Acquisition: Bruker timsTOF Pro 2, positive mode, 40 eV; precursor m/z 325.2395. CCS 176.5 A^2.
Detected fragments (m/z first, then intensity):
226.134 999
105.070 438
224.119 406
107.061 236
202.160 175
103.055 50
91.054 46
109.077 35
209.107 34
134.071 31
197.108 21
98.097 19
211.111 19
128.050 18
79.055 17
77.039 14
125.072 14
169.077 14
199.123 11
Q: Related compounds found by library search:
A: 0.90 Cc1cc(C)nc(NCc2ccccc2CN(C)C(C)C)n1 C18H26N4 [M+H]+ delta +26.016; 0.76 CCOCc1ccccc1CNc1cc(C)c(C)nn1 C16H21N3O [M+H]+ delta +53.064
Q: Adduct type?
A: [M+H]+
Q: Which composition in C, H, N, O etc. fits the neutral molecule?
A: C20H28N4
Q: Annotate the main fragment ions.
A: 226.134 C14H16N3+; 224.119 C14H14N3+; 202.160 C14H20N+; 109.077 C6H9N2+; 107.061 C6H7N2+; 105.070 C8H9+; 103.055 C8H7+; 91.054 C7H7+
Q: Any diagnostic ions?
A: 91.054 = benzyl/tropylium
Q: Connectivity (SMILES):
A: C1CCCN(Cc2ccccc2CNc2nc(C)cc(C)n2)CC1
